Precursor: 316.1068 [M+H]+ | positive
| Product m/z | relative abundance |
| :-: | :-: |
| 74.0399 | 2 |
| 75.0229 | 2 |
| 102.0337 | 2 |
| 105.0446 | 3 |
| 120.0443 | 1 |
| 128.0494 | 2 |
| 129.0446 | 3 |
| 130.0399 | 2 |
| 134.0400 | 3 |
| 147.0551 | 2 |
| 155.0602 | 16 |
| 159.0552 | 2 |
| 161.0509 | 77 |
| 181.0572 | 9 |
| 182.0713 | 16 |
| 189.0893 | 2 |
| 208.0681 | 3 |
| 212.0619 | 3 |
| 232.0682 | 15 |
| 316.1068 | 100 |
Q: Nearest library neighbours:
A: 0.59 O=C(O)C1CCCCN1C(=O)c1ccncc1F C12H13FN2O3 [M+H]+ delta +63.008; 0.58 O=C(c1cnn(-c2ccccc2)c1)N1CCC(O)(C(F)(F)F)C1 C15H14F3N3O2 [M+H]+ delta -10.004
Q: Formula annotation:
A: C14H13F4N3O
Q: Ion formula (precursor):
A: C14H14F4N3O+
Q: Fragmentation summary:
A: 182.0713 C11H8N3+, 161.0509 C9H6FN2+, 155.0602 C10H7N2+
Q: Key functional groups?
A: benzene ring; morpholine; pyrimidine
Q: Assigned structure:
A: FC(F)c1nc(N2CCOC(C(F)F)C2)c2ccccc2n1
Q: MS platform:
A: Orbitrap ID-X, MSn scans merged into one pseudo-MS2
Q: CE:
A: NCE 20/40/60 merged
